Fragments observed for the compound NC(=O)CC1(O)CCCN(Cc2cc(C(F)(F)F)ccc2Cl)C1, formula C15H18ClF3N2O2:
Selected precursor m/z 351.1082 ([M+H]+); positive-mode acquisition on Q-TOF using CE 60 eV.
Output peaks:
193.0034:100[C8H5ClF3+] 143.0063:16 158.0344:11 138.0276:3[C8H4F2+] 96.0808:3[C6H10N+] 157.0266:3[C8H4F3+]
